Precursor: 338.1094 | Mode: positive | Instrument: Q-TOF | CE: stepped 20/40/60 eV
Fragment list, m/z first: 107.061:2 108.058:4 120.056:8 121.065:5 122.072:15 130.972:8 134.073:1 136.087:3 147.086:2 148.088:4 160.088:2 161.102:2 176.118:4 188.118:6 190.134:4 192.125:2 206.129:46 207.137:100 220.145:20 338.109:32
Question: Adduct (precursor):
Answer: [M+H]+
Question: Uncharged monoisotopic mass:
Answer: 337.1016
Question: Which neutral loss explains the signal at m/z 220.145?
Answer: C4H3ClS
Question: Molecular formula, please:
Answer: C16H20ClN3OS
Question: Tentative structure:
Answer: OCC1CCN(c2ccc(NCc3sccc3Cl)nc2)CC1
